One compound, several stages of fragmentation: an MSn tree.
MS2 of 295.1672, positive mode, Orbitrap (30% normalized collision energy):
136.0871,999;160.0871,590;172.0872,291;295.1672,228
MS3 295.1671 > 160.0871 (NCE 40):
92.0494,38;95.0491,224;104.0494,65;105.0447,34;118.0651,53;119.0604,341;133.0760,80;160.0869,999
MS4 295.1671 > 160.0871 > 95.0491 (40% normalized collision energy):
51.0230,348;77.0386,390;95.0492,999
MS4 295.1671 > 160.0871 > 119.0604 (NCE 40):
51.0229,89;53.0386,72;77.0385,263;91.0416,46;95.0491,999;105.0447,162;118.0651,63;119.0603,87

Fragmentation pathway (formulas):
C16H19N6+ -(C7H9N3)-> C9H10N3+ -(C2H3N)-> C7H7N2+
What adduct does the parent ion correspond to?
[M+H]+
Which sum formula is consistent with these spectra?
C16H18N6
2D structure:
n1c(C)cc(NCc2nnc(-c3ccccc3)n2C)nc1C
